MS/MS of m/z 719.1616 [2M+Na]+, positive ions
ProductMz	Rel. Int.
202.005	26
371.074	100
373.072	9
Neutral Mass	348.0856
Formula	C16H14F2N4OS
Instrument	Bruker timsTOF Pro 2
Collision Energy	60 eV
Ccs	241.0
